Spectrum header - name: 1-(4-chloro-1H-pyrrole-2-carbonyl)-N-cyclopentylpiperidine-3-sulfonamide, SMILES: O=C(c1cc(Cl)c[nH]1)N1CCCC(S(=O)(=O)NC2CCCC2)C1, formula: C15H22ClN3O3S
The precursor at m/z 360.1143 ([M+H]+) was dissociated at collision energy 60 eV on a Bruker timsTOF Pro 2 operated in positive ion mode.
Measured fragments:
82.0288 [4.2] (C4H4NO+)
82.0652 [3.2] (C5H8N+)
84.0811 [100.0] (C5H10N+)
99.9949 [7.3] (C4H3ClN+)
127.9901 [17.3] (C5H3ClNO+)
